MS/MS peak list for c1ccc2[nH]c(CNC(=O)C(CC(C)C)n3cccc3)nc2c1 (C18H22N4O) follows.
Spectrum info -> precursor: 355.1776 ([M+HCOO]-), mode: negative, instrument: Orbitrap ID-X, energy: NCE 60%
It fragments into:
   Product m/z  rel. int. (%)          label
      179.1194              2     C10H15N2O-
      146.0725            100        C8H8N3-
      117.0460              6        C7H5N2-
       66.0348              5         C4H4N-
       41.9983              9           CNO-
